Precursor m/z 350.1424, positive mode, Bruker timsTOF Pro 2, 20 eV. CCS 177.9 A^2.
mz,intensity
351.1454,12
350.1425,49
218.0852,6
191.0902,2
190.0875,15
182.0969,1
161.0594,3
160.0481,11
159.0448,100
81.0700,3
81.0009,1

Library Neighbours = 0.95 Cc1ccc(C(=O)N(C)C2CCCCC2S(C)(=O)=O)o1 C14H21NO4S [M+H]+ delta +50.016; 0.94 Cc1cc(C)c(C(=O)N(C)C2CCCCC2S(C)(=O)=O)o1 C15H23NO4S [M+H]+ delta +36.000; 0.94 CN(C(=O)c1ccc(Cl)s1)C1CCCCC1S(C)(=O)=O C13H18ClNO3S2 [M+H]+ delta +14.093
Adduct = [M+H]+
Formula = C18H23NO4S
Groups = amide, sulfone, benzene ring, furan
Smiles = Cc1c(C(=O)N(C)C2CCCCC2S(C)(=O)=O)oc2ccccc12
